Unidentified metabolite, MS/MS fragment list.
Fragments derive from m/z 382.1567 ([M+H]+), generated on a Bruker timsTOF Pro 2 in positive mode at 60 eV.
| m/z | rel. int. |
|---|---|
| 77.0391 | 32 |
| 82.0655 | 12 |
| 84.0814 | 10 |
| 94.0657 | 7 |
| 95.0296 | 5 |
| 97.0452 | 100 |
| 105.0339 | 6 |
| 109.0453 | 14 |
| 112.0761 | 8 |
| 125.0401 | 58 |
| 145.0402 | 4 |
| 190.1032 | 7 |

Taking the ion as [M+H]+, the neutral mass is 382.1567 - 1.0073 = 381.1494 Da.
Formula: C21H20FN3O3, +1.5 ppm, RDBE 13 (one of 100 candidates at 10 ppm).
So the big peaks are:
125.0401 C7H6FO+, loss of C14H15N3O2
109.0453 C7H6F+, loss of C14H15N3O3; fluorobenzyl
97.0452 C6H6F+, loss of C15H15N3O3
82.0655 C5H8N+, loss of C16H13FN2O3
77.0391 C6H5+, loss of C15H16FN3O3; phenyl
Substructures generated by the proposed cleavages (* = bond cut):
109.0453 *C(*)c1ccccc1F
97.0452 *c1ccccc1F
82.0655 *C1CCN(*)CC1
77.0391 *c1ccccc1
Everything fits c1cccc(-c2noc(C3CCN(C(C(=O)O)c4ccccc4F)CC3)n2)c1, a C21H20FN3O3 molecule.
